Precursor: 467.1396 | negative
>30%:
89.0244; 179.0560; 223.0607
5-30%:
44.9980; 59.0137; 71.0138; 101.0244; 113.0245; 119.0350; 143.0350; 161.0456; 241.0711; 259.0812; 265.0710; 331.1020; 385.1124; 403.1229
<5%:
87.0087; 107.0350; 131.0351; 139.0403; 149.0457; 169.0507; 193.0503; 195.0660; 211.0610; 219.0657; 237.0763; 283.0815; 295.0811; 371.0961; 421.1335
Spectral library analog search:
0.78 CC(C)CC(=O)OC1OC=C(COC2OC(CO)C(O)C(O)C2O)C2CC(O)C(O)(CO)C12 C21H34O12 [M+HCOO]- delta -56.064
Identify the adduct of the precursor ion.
[M+HCOO]-
Identify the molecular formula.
C17H26O12
Fragment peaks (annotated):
385.1124 C17H21O10-; 241.0711 C11H13O6-; 223.0607 C11H11O5-; 179.0560 C6H11O6-; 161.0456 C6H9O5-; 119.0350 C4H7O4-; 101.0244 C4H5O3-; 89.0244 C3H5O3-
Q: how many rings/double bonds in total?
5
Based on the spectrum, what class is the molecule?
Terpene glycosides
Classification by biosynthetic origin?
Terpenoids / Monoterpenoids
Structure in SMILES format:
COC(=O)C1=COC(OC2OC(CO)C(O)C(O)C2O)C2C1(O)CC(O)C2(C)O
Record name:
Lamiide
Reported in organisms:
Phyla dulcis, Phlomis linearis, Phlomis aurea, among others
Instrument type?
Orbitrap ID-X
Which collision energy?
NCE 20
